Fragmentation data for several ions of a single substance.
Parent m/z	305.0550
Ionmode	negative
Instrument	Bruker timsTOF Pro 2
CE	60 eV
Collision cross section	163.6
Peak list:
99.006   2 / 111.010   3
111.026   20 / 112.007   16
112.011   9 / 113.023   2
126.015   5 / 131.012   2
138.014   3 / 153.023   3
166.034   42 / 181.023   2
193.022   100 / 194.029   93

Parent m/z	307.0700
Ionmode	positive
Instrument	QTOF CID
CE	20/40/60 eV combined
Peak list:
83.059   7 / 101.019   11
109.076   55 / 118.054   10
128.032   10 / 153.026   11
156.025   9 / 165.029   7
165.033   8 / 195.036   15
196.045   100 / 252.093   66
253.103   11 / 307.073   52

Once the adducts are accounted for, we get 306.0623 from 305.0550 as [M-H]-; 306.0627 from 307.0700 as [M+H]+.
Provide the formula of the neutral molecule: C15H9F3N2O2. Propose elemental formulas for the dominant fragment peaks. from the [M-H]- precursor, 193.022 C9H3F2N2O-. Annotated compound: 6,7-difluoro-2-[(4-fluorophenoxy)methyl]-3,4-dihydroquinazolin-4-one. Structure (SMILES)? c1(F)ccc(OCc2nc3cc(F)c(F)cc3c(=O)[nH]2)cc1.
